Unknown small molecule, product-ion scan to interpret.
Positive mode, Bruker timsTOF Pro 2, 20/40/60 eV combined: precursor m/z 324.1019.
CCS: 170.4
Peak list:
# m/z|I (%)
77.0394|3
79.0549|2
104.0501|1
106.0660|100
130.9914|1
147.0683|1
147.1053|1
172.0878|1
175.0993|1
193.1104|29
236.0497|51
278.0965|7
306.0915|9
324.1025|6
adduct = [M+H]+
neutral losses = H2O (water) to 306.0915, CH2O2 (formic acid (or H2O + CO)) to 278.0965, C4H8O2 (C4H8O2) to 236.0497
formula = C14H17N3O4S
groups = carboxylic acid, aniline nitrogen, sulfonamide, benzene ring, imidazole
smiles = CCC(Cc1ccc(NS(=O)(=O)c2c[nH]cn2)cc1)C(=O)O
name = 2-{[4-(1H-imidazole-4-sulfonamido)phenyl]methyl}butanoic acid
